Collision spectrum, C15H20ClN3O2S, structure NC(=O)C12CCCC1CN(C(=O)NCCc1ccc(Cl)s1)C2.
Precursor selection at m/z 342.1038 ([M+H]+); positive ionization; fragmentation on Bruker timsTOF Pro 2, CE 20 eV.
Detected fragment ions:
110.097[0.23] C7H12N+ / 136.076[0.06] C8H10NO+ / 138.092[0.19] C8H12NO+ / 153.103[0.26] C8H13N2O+ / 155.118[0.12] C8H15N2O+ / 181.098[0.46] C9H13N2O2+ / 261.106[0.07] C14H17N2OS+ / 289.102[0.08] C15H17N2O2S+ / 297.083[0.21] C14H18ClN2OS+ / 306.129[0.05] C15H20N3O2S+ / 325.078[1.00] C15H18ClN2O2S+ / 342.105[0.35] C15H21ClN3O2S+
